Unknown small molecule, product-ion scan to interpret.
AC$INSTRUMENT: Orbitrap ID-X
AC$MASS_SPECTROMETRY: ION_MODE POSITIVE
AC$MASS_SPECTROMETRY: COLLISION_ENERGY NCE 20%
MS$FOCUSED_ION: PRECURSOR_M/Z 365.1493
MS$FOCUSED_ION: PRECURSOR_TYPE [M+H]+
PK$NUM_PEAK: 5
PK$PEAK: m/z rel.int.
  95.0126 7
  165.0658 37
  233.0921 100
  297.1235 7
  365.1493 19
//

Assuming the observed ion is [M+H]+, M is 365.1493 - 1.0073 = 364.1420 Da.
Tolerance 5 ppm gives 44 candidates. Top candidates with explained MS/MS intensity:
C11H18F2N8O4 +0.3 ppm, 100%
C21H20N2O4 -0.8 ppm, 100%
C16H21ClN6O2 +1.6 ppm, 100%
C15H21N6O3P +2.1 ppm, 100%
C14H17FN8O3 +3.5 ppm, 100%
Fragment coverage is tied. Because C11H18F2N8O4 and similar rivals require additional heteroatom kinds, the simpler C21H20N2O4 is chosen (-0.8 ppm; RDBE 13).
Fragment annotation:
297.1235 C17H17N2O3+, loss of C4H4O
233.0921 C12H13N2O3+, loss of C9H8O
165.0658 C8H9N2O2+, loss of C13H12O2
95.0126 C5H3O2+, loss of C16H18N2O2
Portions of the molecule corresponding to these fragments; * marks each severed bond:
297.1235 *C(=O)Nc1cc(NC(=O)CCc2ccccc2)ccc1OC
233.0921 *Nc1ccc(OC)c(NC(=O)c2ccco2)c1
95.0126 *C(=O)c1ccco1
Verdict: COc1ccc(NC(=O)CCc2ccccc2)cc1NC(=O)c1ccco1 (formula C21H20N2O4).
